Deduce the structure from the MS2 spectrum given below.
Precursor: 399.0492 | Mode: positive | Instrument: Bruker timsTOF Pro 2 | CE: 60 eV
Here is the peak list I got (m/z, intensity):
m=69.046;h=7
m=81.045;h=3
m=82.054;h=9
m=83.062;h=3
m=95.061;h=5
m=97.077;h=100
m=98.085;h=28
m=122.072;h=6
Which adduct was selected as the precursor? [M+H]+
Write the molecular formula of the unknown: C15H19BrN4O2S
Structural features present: tertiary amine, sulfonamide, benzene ring, piperazine, imidazole, aryl bromide
Tentative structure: Cc1c(Br)cccc1S(=O)(=O)N1CCN(C)C(c2ncc[nH]2)C1
